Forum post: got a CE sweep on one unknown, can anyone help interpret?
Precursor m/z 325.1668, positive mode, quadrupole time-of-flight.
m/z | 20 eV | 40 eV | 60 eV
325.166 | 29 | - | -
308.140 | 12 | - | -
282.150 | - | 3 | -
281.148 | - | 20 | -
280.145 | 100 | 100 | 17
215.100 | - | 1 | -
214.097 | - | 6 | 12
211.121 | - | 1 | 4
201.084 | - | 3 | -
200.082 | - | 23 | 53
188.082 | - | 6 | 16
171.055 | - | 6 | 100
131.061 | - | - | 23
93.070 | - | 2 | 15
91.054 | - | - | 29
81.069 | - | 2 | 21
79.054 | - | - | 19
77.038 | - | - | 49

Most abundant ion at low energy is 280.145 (C17H18N3O+); at high energy it is 171.055 (C10H7N2O+).
adduct: [M+H]+
fragments: 308.140 C18H18N3O2+, 280.145 C17H18N3O+, 214.097 C12H12N3O+, 200.082 C11H10N3O+, 188.082 C10H10N3O+, 171.055 C10H7N2O+, 93.070 C7H9+, 91.054 C7H7+
formula: C18H20N4O2
smiles: NC(=O)C1C2CCCC2CN1c1nccc(Oc2ccccc2)n1
